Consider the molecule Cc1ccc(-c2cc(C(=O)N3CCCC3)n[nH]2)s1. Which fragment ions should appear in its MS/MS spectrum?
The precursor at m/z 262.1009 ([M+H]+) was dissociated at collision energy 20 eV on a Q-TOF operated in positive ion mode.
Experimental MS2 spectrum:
strong (>30%): 191.028 [C9H7N2OS+] 262.101 [C13H16N3OS+]
medium (5-30%): 72.081 [C4H10N+] 193.025
CCS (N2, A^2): 159.0
